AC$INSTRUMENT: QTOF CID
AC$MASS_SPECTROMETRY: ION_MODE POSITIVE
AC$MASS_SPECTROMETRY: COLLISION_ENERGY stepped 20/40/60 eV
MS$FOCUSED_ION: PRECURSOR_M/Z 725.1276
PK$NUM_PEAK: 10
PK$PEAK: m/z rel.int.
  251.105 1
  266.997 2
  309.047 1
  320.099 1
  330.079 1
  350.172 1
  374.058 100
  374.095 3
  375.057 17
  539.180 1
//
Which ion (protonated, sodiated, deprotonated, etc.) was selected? [2M+Na]+
Exact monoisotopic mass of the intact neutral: 351.0689
Proposed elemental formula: C15H14FN3O4S
What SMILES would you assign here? CC(=O)Nc1ccc(S(=O)(=O)Nc2ccc(C(N)=O)cc2F)cc1
